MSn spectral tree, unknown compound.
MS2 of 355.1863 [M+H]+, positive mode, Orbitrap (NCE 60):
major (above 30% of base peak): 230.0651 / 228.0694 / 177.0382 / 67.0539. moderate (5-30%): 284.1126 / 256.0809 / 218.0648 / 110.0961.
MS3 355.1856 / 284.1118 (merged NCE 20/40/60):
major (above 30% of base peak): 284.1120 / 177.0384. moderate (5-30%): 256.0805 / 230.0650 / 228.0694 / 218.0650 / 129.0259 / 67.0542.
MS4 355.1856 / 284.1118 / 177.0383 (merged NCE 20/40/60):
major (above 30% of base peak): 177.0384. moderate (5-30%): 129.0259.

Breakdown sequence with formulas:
C16H22F3N6+, minus C4H9N gives C12H13F3N5+
1. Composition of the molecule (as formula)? C16H21F3N6
2. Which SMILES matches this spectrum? Cc1cc(N2CCCC(N3CCCC3)C2)n2nc(C(F)(F)F)nc2n1
